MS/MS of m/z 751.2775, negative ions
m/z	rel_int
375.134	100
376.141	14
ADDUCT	[2M-H]-
FORMULA	C22H20N2O4
PRECURSOR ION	C44H39N4O8-
FRAGMENTS	375.134 C22H19N2O4-
INSTRUMENT	Bruker timsTOF Pro 2
COLLISION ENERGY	20 eV
CCS	250.0
